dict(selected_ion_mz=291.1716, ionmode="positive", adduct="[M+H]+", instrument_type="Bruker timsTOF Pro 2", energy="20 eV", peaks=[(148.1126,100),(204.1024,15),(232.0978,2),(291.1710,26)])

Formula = C16H22N2O3
Precursor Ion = C16H23N2O3+
Smiles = CCN(C)C(C(=O)N1CCC(C(=O)O)C1)c1ccccc1
